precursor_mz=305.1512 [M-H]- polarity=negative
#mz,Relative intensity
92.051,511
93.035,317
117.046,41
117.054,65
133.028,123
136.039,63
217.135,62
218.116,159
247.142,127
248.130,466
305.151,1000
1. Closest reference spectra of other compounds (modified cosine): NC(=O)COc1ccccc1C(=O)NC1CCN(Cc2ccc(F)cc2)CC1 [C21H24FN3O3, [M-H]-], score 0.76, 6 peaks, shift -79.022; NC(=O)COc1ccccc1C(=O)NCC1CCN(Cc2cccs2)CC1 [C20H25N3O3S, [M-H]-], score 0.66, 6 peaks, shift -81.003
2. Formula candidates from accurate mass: C16H22N2O4 (+1.7 ppm), C13H23FN2O5 (-2.0 ppm), C15H27ClO4 (-4.3 ppm); 24 CHNOPSFCl formulas within 10 ppm
3. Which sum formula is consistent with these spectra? C16H22N2O4
4. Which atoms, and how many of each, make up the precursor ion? C16H21N2O4-
5. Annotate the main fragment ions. 247.142 C14H19N2O2-; 218.116 C13H16NO2-; 133.028 C8H5O2-; 93.035 C6H5O-; 92.051 C6H6N-
6. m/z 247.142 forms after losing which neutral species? C2H2O2
7. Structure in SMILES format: c1ccc(C(=O)N2CCCCC(CO)C2)c(OCC(N)=O)c1
8. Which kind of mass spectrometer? Bruker timsTOF Pro 2
9. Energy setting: 20/40/60 eV combined
10. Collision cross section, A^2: 170.7
